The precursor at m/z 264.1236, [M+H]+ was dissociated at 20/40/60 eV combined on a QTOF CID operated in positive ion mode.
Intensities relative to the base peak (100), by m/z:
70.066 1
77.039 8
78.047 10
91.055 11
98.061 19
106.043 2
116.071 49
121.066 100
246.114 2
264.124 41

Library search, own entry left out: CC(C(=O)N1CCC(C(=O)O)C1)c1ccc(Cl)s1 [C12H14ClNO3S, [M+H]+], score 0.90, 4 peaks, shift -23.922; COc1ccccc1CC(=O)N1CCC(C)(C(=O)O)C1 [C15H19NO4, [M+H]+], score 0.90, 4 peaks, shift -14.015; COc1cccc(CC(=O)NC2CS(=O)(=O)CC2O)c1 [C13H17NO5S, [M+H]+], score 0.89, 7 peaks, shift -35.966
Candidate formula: C14H17NO4
Note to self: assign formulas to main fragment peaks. 121.066 C8H9O+; 116.071 C5H10NO2+; 98.061 C5H8NO+; 91.055 C7H7+; 78.047 C6H6+
Please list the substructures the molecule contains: carboxylic acid; amide; methoxy; benzene ring; pyrrolidine
Proposed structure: COc1ccc(CC(=O)N2CCC(C(=O)O)C2)cc1
